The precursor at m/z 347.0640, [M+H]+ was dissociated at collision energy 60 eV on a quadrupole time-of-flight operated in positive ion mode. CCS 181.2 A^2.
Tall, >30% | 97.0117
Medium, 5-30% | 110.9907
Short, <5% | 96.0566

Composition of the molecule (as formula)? C15H14N4O2S2
MS2 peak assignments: 110.9907 C5H3OS+; 97.0117 C5H5S+; 96.0566 C4H6N3+
Connectivity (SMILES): O=C(CNC(=O)c1ccsc1)Nc1ccnn1Cc1ccsc1
Name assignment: 2-[(thiophen-3-yl)formamido]-N-{1-[(thiophen-3-yl)methyl]-1H-pyrazol-5-yl}acetamide
